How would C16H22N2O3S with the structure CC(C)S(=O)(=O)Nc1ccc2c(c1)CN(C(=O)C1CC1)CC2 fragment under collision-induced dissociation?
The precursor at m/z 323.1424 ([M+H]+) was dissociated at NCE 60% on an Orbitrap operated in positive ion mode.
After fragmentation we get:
large, above 30% of base peak: 69.0333; 120.0805; 132.0806; 216.1258; 147.0915; 119.0727; 146.0836; 175.0865
medium, 5-30%: 160.0629; 215.1180; 149.1071; 130.0650; 157.0758; 148.0993; 145.0758; 174.0787
